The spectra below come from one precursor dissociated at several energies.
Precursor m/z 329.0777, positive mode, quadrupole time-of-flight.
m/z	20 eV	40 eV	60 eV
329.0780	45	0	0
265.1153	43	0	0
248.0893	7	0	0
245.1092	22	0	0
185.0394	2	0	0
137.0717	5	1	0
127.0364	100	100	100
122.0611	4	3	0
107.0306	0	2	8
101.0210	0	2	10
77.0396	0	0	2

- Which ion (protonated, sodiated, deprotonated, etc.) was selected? [M+H]+
- What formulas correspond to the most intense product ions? 127.0364 C7H5F2+
- From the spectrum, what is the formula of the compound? C14H14F2N2O3S
- Any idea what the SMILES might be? COc1cccc(CNS(=O)(=O)Cc2ccc(F)cc2F)n1
